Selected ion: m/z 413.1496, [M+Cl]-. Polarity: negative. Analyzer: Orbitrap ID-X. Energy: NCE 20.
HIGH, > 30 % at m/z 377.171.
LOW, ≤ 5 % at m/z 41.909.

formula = C20H22N6O2
smiles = CCn1nccc1C(=O)Nc1cc(-c2cc3c(OC)cccc3n2CC)[nH]n1
